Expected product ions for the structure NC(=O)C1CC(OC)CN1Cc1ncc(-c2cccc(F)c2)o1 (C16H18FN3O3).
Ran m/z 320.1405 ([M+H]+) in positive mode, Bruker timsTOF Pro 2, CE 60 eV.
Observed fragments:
strong (>30%): 101.0391 121.0454
medium (5-30%): 95.0297 [C6H4F+] 100.0762 [C5H10NO+] 123.0250
weak (<5%): 68.0498 [C4H6N+] 75.0233 [C6H3+] 129.0452
